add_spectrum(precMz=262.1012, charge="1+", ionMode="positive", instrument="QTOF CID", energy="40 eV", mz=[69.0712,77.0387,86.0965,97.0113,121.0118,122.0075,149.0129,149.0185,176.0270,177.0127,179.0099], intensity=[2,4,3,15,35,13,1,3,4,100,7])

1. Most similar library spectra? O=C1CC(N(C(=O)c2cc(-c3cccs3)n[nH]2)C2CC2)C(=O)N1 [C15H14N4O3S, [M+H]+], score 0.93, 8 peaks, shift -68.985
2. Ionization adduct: [M+H]+
3. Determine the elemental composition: C13H15N3OS
4. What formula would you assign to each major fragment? 177.0127 C8H5N2OS+, 149.0185 C7H5N2S+, 86.0965 C5H12N+
5. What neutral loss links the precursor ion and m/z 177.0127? C5H11N
6. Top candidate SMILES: CC(NC(=O)c1cc(-c2cccs2)n[nH]1)C1CC1
